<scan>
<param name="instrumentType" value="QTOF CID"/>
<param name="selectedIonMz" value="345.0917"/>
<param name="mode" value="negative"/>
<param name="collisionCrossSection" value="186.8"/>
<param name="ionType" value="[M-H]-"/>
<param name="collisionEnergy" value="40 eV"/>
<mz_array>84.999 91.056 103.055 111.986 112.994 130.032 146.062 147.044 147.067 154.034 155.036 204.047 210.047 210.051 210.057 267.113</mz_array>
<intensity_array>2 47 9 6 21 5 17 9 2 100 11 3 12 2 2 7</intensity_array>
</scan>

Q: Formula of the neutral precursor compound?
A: C17H18N2O4S
Q: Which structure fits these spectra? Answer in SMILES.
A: O=C(NC(Cc1ccccc1)C(=O)O)c1cnc(C2CCCO2)s1
